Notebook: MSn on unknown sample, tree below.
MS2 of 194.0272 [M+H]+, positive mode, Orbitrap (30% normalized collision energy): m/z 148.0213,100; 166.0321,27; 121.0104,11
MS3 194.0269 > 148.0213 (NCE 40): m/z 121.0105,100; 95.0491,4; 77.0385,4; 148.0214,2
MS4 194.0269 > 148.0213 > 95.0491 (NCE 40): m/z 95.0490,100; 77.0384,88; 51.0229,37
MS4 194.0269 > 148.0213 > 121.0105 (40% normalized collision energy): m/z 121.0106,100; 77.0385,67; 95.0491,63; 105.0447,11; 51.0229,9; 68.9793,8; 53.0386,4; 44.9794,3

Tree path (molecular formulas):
C9H8NO2S+ -(CH2O2)-> C8H6NS+ -(CHN)-> C7H5S+
{"formula": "C9H7NO2S", "name": "1,2-Benzisothiazole-3-acetic acid", "smiles": "O=C(O)Cc1nsc2ccccc12"}
